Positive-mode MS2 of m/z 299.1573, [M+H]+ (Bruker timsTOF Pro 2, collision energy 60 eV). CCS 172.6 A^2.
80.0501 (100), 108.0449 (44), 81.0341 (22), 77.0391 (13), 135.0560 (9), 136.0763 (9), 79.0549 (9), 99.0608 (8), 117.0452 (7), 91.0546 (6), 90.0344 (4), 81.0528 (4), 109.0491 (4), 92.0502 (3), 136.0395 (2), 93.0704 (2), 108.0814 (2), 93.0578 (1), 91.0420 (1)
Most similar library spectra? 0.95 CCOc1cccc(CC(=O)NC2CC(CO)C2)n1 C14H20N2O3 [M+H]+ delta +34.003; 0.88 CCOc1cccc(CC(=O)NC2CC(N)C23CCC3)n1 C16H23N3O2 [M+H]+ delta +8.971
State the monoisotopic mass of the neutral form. 298.1493
MolecularFormula: C15H20F2N2O2
So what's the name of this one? N-(3,3-difluorocyclohexyl)-2-(6-ethoxypyridin-2-yl)acetamide
Identify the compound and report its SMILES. C(C(=O)NC1CCCC(F)(F)C1)c1cccc(OCC)n1
